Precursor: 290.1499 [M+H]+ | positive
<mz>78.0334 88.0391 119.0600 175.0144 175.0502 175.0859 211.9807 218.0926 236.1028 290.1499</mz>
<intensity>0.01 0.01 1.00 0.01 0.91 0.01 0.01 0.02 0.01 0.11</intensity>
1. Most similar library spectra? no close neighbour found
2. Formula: C15H19N3O3
3. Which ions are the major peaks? 175.0502 C9H7N2O2+; 119.0600 C7H7N2+
4. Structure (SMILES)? Cn1cc(-c2ccc(C(=O)N3CCOCCC3C)o2)cn1
5. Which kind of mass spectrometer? Orbitrap ID-X
6. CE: stepped or merged NCE 20/30/60
